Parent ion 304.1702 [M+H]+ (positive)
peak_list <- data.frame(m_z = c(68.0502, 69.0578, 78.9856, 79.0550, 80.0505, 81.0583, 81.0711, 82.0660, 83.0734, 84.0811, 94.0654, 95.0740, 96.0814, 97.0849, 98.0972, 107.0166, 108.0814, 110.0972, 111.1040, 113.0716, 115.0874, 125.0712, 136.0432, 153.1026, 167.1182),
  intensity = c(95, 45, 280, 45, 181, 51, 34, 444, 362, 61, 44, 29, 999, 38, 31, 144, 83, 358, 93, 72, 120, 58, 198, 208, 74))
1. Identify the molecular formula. C13H25N3O3S
2. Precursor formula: C13H26N3O3S+
3. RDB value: 3
4. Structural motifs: sulfone; tertiary amine; urea; piperidine
5. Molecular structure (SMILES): CCN1CCN(C2CCN(CCS(C)(=O)=O)CC2)C1=O
6. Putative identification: 1-ethyl-3-[1-(2-methanesulfonylethyl)piperidin-4-yl]imidazolidin-2-one
7. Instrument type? Bruker timsTOF Pro 2
8. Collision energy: 60 eV
